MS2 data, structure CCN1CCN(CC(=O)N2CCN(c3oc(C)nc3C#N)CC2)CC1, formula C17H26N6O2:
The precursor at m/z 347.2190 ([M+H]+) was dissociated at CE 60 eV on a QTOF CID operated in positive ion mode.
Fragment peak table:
**above 30% of base peak** 98.084 [C5H10N2+] / 84.081 [C5H10N+] / 70.065 [C4H8N+]
**5-30%** 127.123 [C7H15N2+] / 112.100 [C6H12N2+] / 97.077 [C5H9N2+]
**below 5%** 111.092 [C6H11N2+] / 83.060 [C4H7N2+] / 82.064 [C5H8N+]
